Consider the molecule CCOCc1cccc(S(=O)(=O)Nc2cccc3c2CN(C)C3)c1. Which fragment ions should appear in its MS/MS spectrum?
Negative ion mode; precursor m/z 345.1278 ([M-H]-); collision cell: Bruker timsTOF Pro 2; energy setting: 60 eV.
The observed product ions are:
297.0703 <0.268> "C16H13N2O2S-", 264.1276 <0.383>, 263.1196 <0.234>, 219.0925 <0.369>, 218.0839 <0.280>, 217.0776 <0.429>, 199.0440 <0.977> "C9H11O3S-", 155.0168 <0.944> "C7H7O2S-", 154.0089 <0.266> "C7H6O2S-", 147.0922 <0.378> "C9H11N2-", 146.0850 <0.232> "C9H10N2-", 145.0767 <0.307> "C9H9N2-", 143.0614 <0.385>, 135.0809 <1.000> "C9H11O-", 131.0609 <0.343> "C8H7N2-", 130.0532 <0.552>
Collision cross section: 181.9
